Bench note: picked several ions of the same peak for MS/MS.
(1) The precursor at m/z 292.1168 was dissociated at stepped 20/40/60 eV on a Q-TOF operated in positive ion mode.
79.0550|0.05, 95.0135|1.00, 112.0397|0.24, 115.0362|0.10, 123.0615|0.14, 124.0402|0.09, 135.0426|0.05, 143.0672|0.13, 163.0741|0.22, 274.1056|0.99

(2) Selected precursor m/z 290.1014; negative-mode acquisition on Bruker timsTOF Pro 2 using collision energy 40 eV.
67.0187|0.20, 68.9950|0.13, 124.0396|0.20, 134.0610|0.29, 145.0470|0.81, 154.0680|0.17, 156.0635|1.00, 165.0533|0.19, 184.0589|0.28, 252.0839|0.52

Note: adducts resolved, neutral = 291.1095 from 292.1168 as [M+H]+; 291.1087 from 290.1014 as [M-H]-.
1. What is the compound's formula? C13H16F3NO3
2. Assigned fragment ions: from the [M+H]+ precursor, 274.1056 C13H15F3NO2+, 163.0741 C8H10F3+, 143.0672 C8H9F2+, 135.0426 C6H6F3+, 112.0397 C5H6NO2+
3. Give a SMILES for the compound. O=C(NCC1(O)CCCC(C(F)(F)F)C1)c1ccco1
